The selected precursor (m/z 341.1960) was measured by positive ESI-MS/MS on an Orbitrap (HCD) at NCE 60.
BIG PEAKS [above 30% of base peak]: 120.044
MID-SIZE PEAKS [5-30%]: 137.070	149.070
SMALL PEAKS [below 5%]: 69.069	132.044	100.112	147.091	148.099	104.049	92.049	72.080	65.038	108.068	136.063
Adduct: [M+H]+
Formula: C19H24N4O2
Smiles: c1cc(OCCCCCOc2ccc(C(=N)N)cc2)ccc1C(=N)N
Name: pentamidine
